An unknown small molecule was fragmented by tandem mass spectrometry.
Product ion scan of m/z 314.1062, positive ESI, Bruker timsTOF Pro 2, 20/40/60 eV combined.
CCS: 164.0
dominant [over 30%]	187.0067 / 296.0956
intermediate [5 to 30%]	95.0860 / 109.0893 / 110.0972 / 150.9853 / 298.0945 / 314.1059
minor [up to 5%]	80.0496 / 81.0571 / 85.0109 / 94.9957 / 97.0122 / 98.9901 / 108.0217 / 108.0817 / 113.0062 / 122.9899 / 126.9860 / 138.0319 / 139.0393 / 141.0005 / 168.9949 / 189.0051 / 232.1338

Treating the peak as [M+H]+ leaves a neutral of 314.1062 - 1.0073 = 313.0989 Da.
Mass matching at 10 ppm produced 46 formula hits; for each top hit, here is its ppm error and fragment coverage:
C14H19NO5S +1.7 ppm, 95%
C12H21F2NO2S2 +2.4 ppm, 87%
C15H15N5OS -2.6 ppm, 89%
C8H20N5O4PS +5.0 ppm, 91%
C11H17F2NO7 +5.2 ppm, 89%
Chosen: C14H19NO5S. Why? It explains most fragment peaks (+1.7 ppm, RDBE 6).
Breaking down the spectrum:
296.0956 C14H18NO4S+, loss of water (H2O)
187.0067 C7H7O4S+, loss of C7H13NO
150.9853 C7H3O2S+, loss of C7H17NO3
113.0062 C5H5OS+, loss of C9H15NO4
110.0972 C7H12N+, loss of C7H8O5S
109.0893 C7H11N+, loss of C7H9O5S
95.0860 C7H11+, loss of C7H9NO5S
Which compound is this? 2,5-dimethyl-4-{octahydrocyclopenta[c]pyrrole-2-sulfonyl}furan-3-carboxylic acid, C14H19NO5S, SMILES Cc1oc(C)c(S(=O)(=O)N2CC3CCCC3C2)c1C(=O)O.
